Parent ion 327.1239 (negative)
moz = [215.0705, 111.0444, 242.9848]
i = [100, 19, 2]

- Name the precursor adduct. [M-H]-
- Elemental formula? C19H20O5
- Annotate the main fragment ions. 215.0705 C13H11O3-
- Annotation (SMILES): O=C1CCCC(O)=C1C(C1=C(O)CCCC1=O)c1ccc(O)cc1
- Which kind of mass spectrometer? Orbitrap ID-X
- CE: 20% (normalized)
